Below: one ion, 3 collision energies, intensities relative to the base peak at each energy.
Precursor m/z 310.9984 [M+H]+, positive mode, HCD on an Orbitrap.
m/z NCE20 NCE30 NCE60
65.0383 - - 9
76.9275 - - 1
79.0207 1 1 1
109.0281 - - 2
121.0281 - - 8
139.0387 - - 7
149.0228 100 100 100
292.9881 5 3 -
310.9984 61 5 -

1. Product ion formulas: 149.0228 C8H5O3+
2. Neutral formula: C13H8Cl2N2O3
3. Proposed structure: O=C(Nc1ncc(Cl)cc1Cl)c1ccc2c(c1)OCO2
